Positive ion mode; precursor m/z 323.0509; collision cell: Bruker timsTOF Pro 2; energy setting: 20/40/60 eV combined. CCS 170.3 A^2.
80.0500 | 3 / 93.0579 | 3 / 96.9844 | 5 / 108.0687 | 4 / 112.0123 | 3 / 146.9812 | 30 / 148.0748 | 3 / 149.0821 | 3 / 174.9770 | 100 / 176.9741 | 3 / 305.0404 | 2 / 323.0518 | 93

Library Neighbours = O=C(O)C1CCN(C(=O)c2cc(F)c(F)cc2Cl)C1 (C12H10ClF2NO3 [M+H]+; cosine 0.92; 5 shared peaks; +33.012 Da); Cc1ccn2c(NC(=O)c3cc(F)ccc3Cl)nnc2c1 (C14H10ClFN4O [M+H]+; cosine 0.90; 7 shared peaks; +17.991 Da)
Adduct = [M+H]+
Candidate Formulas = C14H9ClF2N4O (+1.0 ppm), C11H18ClF3OS2 (-1.1 ppm), C22H7FO2 (+1.9 ppm), C14H11F5OS (-4.5 ppm), C9H11F5N2O3S (+8.0 ppm); 102 CHNOPSFCl formulas within 10 ppm
Formula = C14H9ClF2N4O
Smiles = Cc1ccn2c(NC(=O)c3cc(F)c(Cl)cc3F)nnc2c1
